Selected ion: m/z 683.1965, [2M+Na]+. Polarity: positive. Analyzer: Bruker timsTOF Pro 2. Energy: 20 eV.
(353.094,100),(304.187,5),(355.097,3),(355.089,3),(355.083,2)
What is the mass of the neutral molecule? 330.1038
Which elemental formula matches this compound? C17H18N2O3S
